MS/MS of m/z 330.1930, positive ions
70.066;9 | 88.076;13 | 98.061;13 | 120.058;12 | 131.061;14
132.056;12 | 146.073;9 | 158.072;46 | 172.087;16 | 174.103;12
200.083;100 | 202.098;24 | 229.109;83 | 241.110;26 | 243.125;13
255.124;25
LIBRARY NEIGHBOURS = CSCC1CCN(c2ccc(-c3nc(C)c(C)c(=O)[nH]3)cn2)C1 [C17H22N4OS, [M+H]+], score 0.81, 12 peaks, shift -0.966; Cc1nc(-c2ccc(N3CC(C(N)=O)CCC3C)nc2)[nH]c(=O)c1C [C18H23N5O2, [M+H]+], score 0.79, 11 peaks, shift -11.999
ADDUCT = [M+H]+
FORMULA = C17H23N5O2
FRAGMENTS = 255.124 C14H15N4O+, 241.110 C13H13N4O+, 229.109 C12H13N4O+, 202.098 C11H12N3O+, 200.083 C11H10N3O+, 172.087 C10H10N3+, 158.072 C9H8N3+, 131.061 C8H7N2+
SMILES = c1cc(-c2nc(C)c(C)c(=O)[nH]2)cnc1NCC1CN(C)CCO1
NAME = 5,6-dimethyl-2-(6-{[(4-methylmorpholin-2-yl)methyl]amino}pyridin-3-yl)-3,4-dihydropyrimidin-4-one
INSTRUMENT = Bruker timsTOF Pro 2
COLLISION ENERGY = 60 eV
CCS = 184.0
